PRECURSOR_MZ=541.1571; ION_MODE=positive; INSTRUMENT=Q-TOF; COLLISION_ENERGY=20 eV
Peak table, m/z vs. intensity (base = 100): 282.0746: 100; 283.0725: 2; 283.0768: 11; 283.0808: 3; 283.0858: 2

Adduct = [2M+Na]+
Formula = C14H13NO4
Fragments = 282.0746 C14H13NNaO4+
